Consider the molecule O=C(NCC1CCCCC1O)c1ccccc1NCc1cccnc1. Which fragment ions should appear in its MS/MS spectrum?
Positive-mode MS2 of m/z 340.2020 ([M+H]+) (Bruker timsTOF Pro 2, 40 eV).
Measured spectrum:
strong (>30%): 211.0872
medium (5-30%): 132.0450 92.0500 183.0923 166.0658
weak (<5%): 182.0846 184.0760 185.1080
